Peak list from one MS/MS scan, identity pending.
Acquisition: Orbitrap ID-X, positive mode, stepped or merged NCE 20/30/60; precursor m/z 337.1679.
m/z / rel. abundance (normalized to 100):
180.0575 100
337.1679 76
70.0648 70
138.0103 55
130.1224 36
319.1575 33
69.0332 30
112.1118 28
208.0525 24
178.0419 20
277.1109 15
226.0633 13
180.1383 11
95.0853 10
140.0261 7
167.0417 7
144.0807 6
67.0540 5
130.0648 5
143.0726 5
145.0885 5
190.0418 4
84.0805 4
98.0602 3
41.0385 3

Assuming [M+H]+, what neutral mass results? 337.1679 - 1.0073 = 336.1606 Da.
Q: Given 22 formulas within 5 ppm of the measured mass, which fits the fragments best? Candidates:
C18H25ClN2O2 +0.5 ppm, 99%
C13H22F2N4O4 -0.9 ppm, 96%
C17H25N2O3P +1.0 ppm, 99%
Fragment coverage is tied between C18H25ClN2O2 and C17H25N2O3P; the assignment is C18H25ClN2O2 (+0.5 ppm, RDBE 7).
Peak-by-peak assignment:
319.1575 C18H24ClN2O+, loss of water (H2O)
180.0575 C10H11ClN+, loss of C8H15NO2
138.0103 C7H5ClN+, loss of C11H21NO2
130.1224 C7H16NO+, loss of C11H10ClNO
70.0648 C4H8N+, loss of C14H18ClNO2; pyrrolinium (proline/pyrrolidine immonium)
Give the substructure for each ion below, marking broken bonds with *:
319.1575 *C(C)CC1CCCN1C(=O)C1CCN(c2ccccc2Cl)C1
180.0575 *C1CCN(c2ccccc2Cl)C1
130.1224 *N1CCCC1CC(C)O
Formula C18H25ClN2O2 - structure O=C(C1CCN(c2ccccc2Cl)C1)N1CCCC1CC(C)O.
